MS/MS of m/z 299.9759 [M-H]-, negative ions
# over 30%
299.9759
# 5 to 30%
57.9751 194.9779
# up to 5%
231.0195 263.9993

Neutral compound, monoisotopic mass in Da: 300.9843
Formulas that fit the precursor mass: C7H7ClF2N3O4P (+0.3 ppm), C11H2F3NO6 (-0.8 ppm), C9H11Cl2FNO3P (-2.0 ppm), C11H9Cl2N3OS (-3.9 ppm), C8H3F4NO7 (-4.6 ppm); 28 CHNOPSFCl formulas within 5 ppm
Which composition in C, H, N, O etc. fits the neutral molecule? C11H9Cl2N3OS
Notes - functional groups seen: thioether; benzene ring; aryl chloride
What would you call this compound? 3-((2,4-dichlorobenzyl)thio)-6-methyl-1,2,4-triazin-5(4H)-one
Candidate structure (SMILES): Cc1n[nH]c(SCc2ccc(Cl)cc2Cl)nc1=O
Which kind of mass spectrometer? Orbitrap ID-X
Collision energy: NCE 20%
